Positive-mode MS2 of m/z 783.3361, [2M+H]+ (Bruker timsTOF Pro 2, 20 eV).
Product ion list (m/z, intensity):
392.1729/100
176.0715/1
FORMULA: C21H21N5O3
FRAGMENTS: 392.1729 C21H22N5O3+
RDBE: 14
SMILES: O=C(CC)Nc1cccc(C(=O)Nc2cc(C(N)=O)ccc2-n2cc(C)cn2)c1
